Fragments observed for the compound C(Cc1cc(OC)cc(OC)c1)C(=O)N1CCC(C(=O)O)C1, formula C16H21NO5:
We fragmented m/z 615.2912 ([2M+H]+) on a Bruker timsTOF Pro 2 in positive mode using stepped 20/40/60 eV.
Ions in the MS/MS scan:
(308.1495) 100
(193.0867) 23
(165.0922) 15
(151.0763) 9
(116.0714) 22
(98.0604) 4
